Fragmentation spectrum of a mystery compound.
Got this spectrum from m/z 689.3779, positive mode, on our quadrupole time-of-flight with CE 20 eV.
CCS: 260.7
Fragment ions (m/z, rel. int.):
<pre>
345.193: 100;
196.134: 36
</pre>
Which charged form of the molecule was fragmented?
[2M+H]+
Neutral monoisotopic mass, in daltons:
344.1848
Which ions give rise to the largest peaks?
345.193 C18H25N4O3+, 196.134 C11H18NO2+
Suggest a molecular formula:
C18H24N4O3
Output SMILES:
CC(C)(C)CC(=O)N1CCCC1C(=O)Nc1ccc2[nH]c(=O)[nH]c2c1
